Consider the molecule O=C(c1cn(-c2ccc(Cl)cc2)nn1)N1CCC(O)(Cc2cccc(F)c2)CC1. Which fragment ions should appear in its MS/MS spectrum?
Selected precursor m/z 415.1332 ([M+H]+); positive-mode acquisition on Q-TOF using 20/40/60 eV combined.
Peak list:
mass/charge	Height	ion
80.049	100	C5H6N+
109.045	325	C7H6F+
111.000	76	C6H4Cl+
117.057	197
138.011	95
145.052	126
147.061	134	C10H8F+
150.011	146
151.019	70
175.091	85	C12H12F+
178.006	394
180.022	999
190.103	567	C12H13FN+
192.118	81	C12H15FN+
208.077	98	C11H11FNO2+
208.114	370	C12H15FNO+
235.038	116	C10H8ClN4O+
397.123	138	C21H19ClFN4O+
